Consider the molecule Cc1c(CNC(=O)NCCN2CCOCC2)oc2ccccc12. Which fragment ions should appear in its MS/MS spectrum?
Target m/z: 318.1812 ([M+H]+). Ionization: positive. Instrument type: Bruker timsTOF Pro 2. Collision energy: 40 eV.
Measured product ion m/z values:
-----
87.0555: 3 = C3H7N2O+
114.0916: 18 = C6H12NO+
115.0545: 4 = C9H7+
145.0654: 100 = C10H9O+
157.0977: 14 = C7H13N2O2+
-----
CCS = 175.6
